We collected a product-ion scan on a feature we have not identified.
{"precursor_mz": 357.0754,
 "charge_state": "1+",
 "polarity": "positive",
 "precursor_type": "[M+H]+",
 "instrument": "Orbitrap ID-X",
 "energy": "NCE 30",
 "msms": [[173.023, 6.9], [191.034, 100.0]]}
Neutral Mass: 356.0685
Precursor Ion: C22H13O5+
Formula: C22H12O5
Smiles: O=C(c1cc2ccccc2oc1=O)c1coc2c1cc(O)c1ccccc12
Name: 3-[(5-hydroxynaphtho[1,2-b]furan-3-yl)carbonyl]-2H-chromen-2-one
